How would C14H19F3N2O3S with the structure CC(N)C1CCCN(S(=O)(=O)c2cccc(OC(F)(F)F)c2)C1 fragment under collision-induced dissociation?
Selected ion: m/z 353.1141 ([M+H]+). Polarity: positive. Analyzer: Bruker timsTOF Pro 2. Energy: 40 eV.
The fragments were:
95.030	17
110.097	13	C7H12N+
161.021	79	C7H4F3O+
179.032	12
189.028	51
224.983	100	C7H4F3O3S+
268.025	41	C9H9F3NO3S+
336.089	13	C14H17F3NO3S+
CCS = 177.1
